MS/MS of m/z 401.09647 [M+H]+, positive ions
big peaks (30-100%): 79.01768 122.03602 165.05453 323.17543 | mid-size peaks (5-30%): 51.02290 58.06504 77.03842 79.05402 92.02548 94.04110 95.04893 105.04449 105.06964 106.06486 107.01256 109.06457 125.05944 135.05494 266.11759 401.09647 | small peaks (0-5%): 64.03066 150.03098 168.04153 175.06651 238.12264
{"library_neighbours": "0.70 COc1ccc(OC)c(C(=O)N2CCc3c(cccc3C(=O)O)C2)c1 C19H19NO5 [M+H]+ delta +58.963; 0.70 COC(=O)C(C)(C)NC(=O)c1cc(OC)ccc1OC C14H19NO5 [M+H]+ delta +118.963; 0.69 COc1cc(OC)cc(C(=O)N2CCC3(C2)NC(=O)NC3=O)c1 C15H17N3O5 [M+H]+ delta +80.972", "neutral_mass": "400.0893", "formula": "C20H17FN2O4S", "groups": "ketone, methoxy, thioether, benzene ring, aryl fluoride", "smiles": "COc1ccc(OC)c(C(=O)CSc2nccn(-c3cccc(F)c3)c2=O)c1", "instrument": "Orbitrap ID-X, MSn scans merged into one pseudo-MS2", "collision_energy": "NCE 15/20/40/60 merged"}
